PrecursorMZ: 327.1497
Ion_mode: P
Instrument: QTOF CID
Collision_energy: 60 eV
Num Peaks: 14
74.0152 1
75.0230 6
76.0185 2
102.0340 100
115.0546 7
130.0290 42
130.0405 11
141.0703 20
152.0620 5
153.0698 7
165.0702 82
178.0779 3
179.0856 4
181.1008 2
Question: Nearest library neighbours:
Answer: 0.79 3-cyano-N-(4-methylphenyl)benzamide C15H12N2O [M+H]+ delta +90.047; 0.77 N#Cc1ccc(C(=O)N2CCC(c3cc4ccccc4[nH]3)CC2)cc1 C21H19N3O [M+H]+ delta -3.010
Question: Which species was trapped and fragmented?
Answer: [M+H]+
Question: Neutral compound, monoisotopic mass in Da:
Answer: 326.1419
Question: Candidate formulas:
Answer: C22H18N2O (+1.6 ppm), C14H22N4O3S (+3.6 ppm), C10H22N4O8 (-4.1 ppm), C9H23ClN8OS (+6.2 ppm), C15H23N2O4P (+8.8 ppm); 42 CHNOPSFCl formulas within 10 ppm
Question: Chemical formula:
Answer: C22H18N2O
Question: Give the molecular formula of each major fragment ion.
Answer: 165.0702 C13H9+, 141.0703 C11H9+, 130.0405 C9H6O+, 130.0290 C8H4NO+, 102.0340 C7H4N+
Question: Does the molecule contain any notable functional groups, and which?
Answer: amide; nitrile; benzene ring; pyrrolidine
Question: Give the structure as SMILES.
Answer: N#Cc1cccc(C(=O)N2CCCC2c2cccc3ccccc23)c1
